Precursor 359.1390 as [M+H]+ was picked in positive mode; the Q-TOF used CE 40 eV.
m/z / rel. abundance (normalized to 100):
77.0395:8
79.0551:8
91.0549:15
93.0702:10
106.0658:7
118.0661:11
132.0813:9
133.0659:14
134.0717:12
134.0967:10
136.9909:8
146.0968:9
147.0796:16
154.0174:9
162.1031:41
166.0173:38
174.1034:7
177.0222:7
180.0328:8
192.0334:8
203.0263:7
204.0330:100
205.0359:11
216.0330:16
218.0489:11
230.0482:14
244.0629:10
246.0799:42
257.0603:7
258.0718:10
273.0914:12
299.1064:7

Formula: C17H19ClN6O
Smiles: COCc1n[nH]c(C2CN(c3ccc(Cl)c(C#N)n3)CC2C2CC2)n1
